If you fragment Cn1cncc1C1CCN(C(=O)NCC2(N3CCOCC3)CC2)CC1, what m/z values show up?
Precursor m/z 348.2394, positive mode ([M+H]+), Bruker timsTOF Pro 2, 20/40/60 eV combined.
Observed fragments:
M/Z abundance label
95.0606 6 C5H7N2+
112.0761 23 C6H10NO+
139.0871 8 C7H11N2O+
140.1075 26 C8H14NO+
155.1183 8 C8H15N2O+
164.0822 12 C8H10N3O+
166.1342 64 C9H16N3+
183.1132 71 C9H15N2O2+
348.2401 100 C18H30N5O2+
